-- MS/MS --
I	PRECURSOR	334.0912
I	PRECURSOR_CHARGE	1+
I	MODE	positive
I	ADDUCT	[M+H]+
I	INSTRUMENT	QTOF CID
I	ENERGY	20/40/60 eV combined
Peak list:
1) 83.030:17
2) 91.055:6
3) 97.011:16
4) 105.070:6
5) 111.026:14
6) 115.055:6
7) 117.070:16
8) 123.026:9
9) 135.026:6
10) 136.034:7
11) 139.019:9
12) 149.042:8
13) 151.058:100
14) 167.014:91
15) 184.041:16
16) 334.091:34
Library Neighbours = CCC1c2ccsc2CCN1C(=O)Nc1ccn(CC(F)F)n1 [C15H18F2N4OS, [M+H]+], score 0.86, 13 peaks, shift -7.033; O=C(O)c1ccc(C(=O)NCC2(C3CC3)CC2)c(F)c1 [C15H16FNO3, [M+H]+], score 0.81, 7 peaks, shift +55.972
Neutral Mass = 333.0835
Candidate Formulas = C17H16FNO3S (+1.3 ppm), C12H20ClN5S2 (-2.8 ppm), C11H19Cl2F2N3O2 (+5.1 ppm), C12H16F5NO2S (+5.2 ppm); 75 CHNOPSFCl formulas within 10 ppm
Formula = C17H16FNO3S
Fragments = 184.041 C8H7FNO3+; 167.014 C8H4FO3+; 151.058 C9H11S+; 149.042 C9H9S+; 139.019 C7H4FO2+; 123.026 C7H7S+; 111.026 C6H7S+; 97.011 C5H5S+
Smiles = CCC1c2ccsc2CCN1C(=O)c1ccc(C(=O)O)cc1F
